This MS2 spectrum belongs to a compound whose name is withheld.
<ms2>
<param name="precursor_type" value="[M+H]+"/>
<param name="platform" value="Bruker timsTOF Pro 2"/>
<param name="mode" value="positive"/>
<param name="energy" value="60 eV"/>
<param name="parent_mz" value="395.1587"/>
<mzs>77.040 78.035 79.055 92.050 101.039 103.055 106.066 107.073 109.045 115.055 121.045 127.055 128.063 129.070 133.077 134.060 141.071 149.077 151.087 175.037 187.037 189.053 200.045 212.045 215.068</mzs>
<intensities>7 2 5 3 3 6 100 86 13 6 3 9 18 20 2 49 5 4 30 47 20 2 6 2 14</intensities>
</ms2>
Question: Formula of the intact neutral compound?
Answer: C20H21F3N2O3
Question: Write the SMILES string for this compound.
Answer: Cc1ccncc1CC(=O)NC1(c2cccc(OC(F)(F)F)c2)CCOCC1
